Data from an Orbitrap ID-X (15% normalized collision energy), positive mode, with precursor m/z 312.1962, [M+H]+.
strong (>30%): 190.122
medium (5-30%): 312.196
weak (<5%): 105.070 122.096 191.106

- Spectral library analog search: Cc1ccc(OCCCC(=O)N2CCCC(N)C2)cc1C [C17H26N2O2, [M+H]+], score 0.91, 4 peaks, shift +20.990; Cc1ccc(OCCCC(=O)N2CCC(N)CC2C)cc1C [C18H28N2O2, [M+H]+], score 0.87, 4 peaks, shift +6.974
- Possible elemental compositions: C13H25N7S (-0.9 ppm), C20H25NO2 (+1.3 ppm), C14H31Cl2N3 (-1.9 ppm), C10H26FN7OS (-4.6 ppm); 11 CHNOPSFCl formulas within 5 ppm
- Give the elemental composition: C20H25NO2
- Anyone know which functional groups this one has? amide; benzene ring
- Connectivity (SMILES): Cc1ccc(OCCCC(=O)NCCc2ccccc2)c(C)c1
- Name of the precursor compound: 4-(2,4-dimethylphenoxy)-N-(2-phenylethyl)butanamide
